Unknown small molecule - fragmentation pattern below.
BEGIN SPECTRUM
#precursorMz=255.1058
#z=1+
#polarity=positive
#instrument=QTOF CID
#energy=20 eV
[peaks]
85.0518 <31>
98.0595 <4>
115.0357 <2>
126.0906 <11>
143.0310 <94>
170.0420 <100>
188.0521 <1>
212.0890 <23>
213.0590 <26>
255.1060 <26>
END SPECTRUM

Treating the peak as [M+H]+ leaves a neutral of 255.1058 - 1.0073 = 254.0985 Da.
Got 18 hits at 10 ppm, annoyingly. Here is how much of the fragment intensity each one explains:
C6H18N6OS2 +0.7 ppm, 99%
C8H13F3N4O2 -2.1 ppm, 100%
C11H12F2N4O +2.4 ppm, 100%
C14H11FN4 +6.9 ppm, 99%
Same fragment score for C11H12F2N4O and C8H13F3N4O2; reported formula C11H12F2N4O (error +2.4 ppm, RDBE 7).
So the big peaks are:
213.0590 C8H7F2N4O+, loss of propene (C3H6)
143.0310 C7H5F2O+, loss of C4H8N4
85.0518 C2H5N4+, loss of C9H8F2O
Give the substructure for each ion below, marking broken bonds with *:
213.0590 *n1nnnc1COc1cc(F)ccc1F
143.0310 *COc1cc(F)ccc1F
Assigned: 5-[(2,5-difluorophenoxy)methyl]-1-propyl-1H-1,2,3,4-tetrazole / C11H12F2N4O / CCCn1nnnc1COc1cc(F)ccc1F
Similar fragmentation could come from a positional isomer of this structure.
